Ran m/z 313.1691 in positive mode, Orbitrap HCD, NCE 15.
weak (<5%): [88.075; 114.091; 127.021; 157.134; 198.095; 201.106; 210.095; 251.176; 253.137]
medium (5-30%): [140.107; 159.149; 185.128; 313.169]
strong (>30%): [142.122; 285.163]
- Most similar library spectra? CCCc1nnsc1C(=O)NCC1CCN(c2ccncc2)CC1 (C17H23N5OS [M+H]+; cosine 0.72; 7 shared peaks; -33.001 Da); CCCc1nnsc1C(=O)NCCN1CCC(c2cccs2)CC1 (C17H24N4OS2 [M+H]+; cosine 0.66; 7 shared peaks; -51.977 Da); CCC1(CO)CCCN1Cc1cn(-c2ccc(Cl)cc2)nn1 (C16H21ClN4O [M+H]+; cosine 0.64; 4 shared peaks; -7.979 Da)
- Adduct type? [M+H]+
- Possible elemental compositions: C14H24N4O2S (-0.6 ppm), C14H21F5N2 (-2.1 ppm), C9H25ClN8S (+2.2 ppm), C16H25ClN2O2 (+4.4 ppm), C15H25N2O3P (+4.9 ppm); 14 CHNOPSFCl formulas within 5 ppm
- Formula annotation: C14H24N4O2S
- Write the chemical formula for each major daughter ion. 185.128 C9H17N2O2+; 159.149 C8H19N2O+; 142.122 C8H16NO+; 140.107 C8H14NO+; 88.075 C4H10NO+
- Which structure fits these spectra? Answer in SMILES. CCCc1nnsc1C(=O)NC1CCN(CCOC)CC1
